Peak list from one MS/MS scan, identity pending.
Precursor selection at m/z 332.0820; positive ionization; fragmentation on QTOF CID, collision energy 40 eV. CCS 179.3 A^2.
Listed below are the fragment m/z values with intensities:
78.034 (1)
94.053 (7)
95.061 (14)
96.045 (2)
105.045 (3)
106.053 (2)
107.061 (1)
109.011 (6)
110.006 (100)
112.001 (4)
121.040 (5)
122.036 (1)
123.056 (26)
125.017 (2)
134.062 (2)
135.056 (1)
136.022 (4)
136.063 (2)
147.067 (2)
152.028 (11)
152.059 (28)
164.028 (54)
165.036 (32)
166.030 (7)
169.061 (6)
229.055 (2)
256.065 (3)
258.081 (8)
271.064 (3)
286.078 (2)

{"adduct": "[M+H]+", "neutral_mass": "331.0739", "precursor_ion": "C14H14N5O3S+", "formula": "C14H13N5O3S", "groups": "methoxy, aniline nitrogen, nitro, benzene ring, thiophene", "smiles": "COc1cc(NCc2nc(-c3cccs3)n[nH]2)ccc1[N+](=O)[O-]"}
